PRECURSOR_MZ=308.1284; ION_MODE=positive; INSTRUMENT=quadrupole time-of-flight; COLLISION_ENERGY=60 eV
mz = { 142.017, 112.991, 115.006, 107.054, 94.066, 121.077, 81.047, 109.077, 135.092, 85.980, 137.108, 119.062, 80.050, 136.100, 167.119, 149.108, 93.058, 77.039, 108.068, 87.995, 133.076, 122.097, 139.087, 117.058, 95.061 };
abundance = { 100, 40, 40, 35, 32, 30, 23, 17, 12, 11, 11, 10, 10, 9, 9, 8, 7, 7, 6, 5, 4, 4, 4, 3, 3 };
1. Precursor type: [M+H]+
2. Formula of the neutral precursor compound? C14H18ClN5O
3. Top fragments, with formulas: 142.017 C5H5ClN3+, 115.006 C4H4ClN2+, 112.991 C4H2ClN2+
4. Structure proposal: CCn1cc(C2OCCC2CNc2ncc(Cl)cn2)cn1
5. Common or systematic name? rac-5-chloro-N-{[(2R,3S)-2-(1-ethyl-1H-pyrazol-4-yl)oxolan-3-yl]methyl}pyrimidin-2-amine
